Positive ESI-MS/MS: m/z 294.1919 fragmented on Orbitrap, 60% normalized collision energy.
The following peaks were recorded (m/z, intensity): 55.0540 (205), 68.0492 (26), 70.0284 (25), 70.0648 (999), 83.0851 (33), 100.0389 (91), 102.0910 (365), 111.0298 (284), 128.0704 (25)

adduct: [M+H]+
formula: C14H23N5O2
smiles: COC1CCN(C(=O)Nc2ncn(C3CCCCC3)n2)C1
